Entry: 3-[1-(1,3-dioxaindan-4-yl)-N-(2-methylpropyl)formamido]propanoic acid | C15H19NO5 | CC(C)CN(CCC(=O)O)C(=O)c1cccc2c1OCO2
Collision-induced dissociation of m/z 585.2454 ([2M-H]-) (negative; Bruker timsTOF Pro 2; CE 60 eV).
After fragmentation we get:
91.0186	59
92.0259	12
121.0321	33
220.0976	100
CCS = 235.1
